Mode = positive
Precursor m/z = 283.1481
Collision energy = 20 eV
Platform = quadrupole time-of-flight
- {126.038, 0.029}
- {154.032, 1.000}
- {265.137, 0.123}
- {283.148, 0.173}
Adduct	[M+H]+
Formula	C14H22N2O2S
Fragments	265.137 C14H21N2OS+; 154.032 C7H8NOS+
Neutral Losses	H2O (water) to 265.137
Groups	amide; alcohol; thiazole
Smiles	O=C(CCCc1nccs1)NCC1CCCCC1O
